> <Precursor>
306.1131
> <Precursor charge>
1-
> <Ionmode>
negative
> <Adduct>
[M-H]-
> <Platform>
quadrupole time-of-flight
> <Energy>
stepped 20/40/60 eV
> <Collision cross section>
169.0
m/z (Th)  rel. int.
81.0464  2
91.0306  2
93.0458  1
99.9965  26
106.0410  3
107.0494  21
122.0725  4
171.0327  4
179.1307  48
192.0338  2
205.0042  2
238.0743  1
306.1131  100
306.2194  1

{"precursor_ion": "C14H17ClN5O-", "formula": "C14H18ClN5O", "rdbe": "8", "groups": "amide; tertiary amine; piperazine; imidazole; aryl chloride", "name": "4-(4-chloro-1H-pyrrole-2-carbonyl)-1-ethyl-2-(1H-imidazol-2-yl)piperazine", "smiles": "CCN1CCN(C(=O)c2cc(Cl)c[nH]2)CC1c1ncc[nH]1"}
